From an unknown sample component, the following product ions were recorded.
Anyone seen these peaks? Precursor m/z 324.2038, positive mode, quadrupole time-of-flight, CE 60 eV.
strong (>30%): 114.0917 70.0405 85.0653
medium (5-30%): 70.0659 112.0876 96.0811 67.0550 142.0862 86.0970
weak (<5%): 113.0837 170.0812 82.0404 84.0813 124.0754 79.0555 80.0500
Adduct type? [M+H]+. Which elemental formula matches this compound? C15H25N5O3. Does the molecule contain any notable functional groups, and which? amide; lactam; alcohol. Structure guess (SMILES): CC(C)n1cnnc1CN(C)C(=O)CN1CCCCC(O)C1=O. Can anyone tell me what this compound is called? 2-(3-hydroxy-2-oxoazepan-1-yl)-N-methyl-N-{[4-(propan-2-yl)-4H-1,2,4-triazol-3-yl]methyl}acetamide.
